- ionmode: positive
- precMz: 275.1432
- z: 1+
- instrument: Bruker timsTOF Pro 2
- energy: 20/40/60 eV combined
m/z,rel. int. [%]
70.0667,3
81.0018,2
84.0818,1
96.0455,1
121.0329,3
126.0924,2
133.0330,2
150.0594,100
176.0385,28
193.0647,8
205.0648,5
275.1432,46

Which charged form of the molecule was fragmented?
[M+H]+
Top-ranked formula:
C12H22N2O3S
Functional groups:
urea; pyrrolidine; prenyl
Canonical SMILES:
CC(C)=CCCNC(=O)N1CCC(S(C)(=O)=O)C1
Exam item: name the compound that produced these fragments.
3-methanesulfonyl-N-(4-methylpent-3-en-1-yl)pyrrolidine-1-carboxamide
